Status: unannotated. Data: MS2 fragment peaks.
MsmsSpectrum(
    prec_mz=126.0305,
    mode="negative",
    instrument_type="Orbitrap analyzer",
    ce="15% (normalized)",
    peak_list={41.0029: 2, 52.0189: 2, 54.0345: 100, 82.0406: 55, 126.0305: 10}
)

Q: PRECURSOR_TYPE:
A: [M-H]-
Q: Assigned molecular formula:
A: C4H5N3O2
Q: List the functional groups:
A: carboxylic acid
Q: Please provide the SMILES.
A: Cn1nncc1C(=O)O
